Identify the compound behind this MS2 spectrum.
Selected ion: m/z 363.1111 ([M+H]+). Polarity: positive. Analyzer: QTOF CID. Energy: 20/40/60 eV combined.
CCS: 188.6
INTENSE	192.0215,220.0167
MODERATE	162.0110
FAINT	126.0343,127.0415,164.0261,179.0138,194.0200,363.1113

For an [M+H]+ ion, the uncharged species has mass 363.1111 - 1.0073 = 362.1038 Da.
Formula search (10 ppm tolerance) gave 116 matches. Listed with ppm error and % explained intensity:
C10H19N8O3PS -0.1 ppm, 100%
C18H19ClN2O4 +1.3 ppm, 98%
C17H19N2O5P +1.8 ppm, 100%
C16H18N4O4S -2.9 ppm, 100%
C16H15FN4O5 +3.2 ppm, 100%
Explained-intensity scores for C18H19ClN2O4 and C17H19N2O5P are indistinguishable; the molecular formula is C18H19ClN2O4 (+1.3 ppm, RDBE 10).
Going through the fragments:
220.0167 C11H7ClNO2+, loss of C7H13NO2
192.0215 C10H7ClNO+, loss of C8H13NO3
162.0110 C9H5ClN+, loss of C9H15NO4
Suggested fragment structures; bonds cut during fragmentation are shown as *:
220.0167 *C(=O)COc1ccc(Cl)c2cccnc12
192.0215 *COc1ccc(Cl)c2cccnc12
162.0110 *c1ccc(Cl)c2cccnc12
Assigned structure O=C(COc1ccc(Cl)c2cccnc12)NC1CCC(C(=O)O)CC1; molecular formula C18H19ClN2O4.
